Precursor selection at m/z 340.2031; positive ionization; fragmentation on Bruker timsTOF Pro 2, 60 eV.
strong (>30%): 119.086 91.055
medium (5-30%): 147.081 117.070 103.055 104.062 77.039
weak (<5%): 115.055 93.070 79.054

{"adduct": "[M+H]+", "neutral_mass": "339.1947", "precursor_ion": "C20H26N3O2+", "fragments": "147.081 C10H11O+; 119.086 C9H11+; 117.070 C9H9+; 115.055 C9H7+; 104.062 C8H8+; 103.055 C8H7+; 77.039 C6H5+", "diagnostic_ions": "77.039 = phenyl", "formula": "C20H25N3O2", "rdbe": "10", "groups": "amide; benzene ring; pyridine; morpholine", "smiles": "c1c(C)cc(C)c(C(=O)NCc2cccc(N3CCOCC3)n2)c1C"}
